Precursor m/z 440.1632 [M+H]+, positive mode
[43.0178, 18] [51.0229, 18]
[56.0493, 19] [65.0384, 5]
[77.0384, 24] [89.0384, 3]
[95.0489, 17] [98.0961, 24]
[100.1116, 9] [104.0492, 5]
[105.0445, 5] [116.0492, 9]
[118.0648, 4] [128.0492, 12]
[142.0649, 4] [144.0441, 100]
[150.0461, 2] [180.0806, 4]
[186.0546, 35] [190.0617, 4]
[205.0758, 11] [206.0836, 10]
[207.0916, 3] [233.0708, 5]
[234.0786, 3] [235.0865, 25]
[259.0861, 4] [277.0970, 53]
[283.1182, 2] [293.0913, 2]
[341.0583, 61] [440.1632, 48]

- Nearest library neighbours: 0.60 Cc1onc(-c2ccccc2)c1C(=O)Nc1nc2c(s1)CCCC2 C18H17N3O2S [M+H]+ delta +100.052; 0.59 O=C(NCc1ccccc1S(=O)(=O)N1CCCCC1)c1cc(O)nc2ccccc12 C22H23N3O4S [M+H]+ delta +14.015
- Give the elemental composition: C23H25N3O4S
- Assign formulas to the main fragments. 341.0583 C17H13N2O4S+, 277.0970 C17H13N2O2+, 235.0865 C15H11N2O+, 186.0546 C11H8NO2+, 98.0961 C6H12N+
- Annotated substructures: amide, sulfonamide, benzene ring, piperidine
- Deduced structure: Cc1onc(-c2ccccc2)c1C(=O)Nc1ccc(S(=O)(=O)N2CCC(C)CC2)cc1
- Give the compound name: 5-methyl-N-{4-[(4-methylpiperidin-1-yl)sulfonyl]phenyl}-3-phenyl-1,2-oxazole-4-carboxamide
- Instrument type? Orbitrap ID-X, MSn scans merged into one pseudo-MS2
- Collision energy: NCE 20/30/40/60 merged
